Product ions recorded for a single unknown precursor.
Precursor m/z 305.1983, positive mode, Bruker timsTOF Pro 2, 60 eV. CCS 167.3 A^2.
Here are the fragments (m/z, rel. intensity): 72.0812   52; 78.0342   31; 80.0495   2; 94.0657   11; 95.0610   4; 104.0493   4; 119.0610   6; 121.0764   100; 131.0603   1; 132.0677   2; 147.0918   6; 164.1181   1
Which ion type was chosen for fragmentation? [M+H]+. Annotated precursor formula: C16H25N4O2+. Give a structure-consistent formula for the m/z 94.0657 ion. C6H8N+. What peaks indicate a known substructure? 72.0812 = valine immonium. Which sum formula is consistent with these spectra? C16H24N4O2. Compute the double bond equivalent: 7. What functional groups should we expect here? amide, aniline nitrogen, pyridine, piperazine. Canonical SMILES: CC(=O)NC(C(=O)N1CCN(c2ccccn2)CC1)C(C)C.
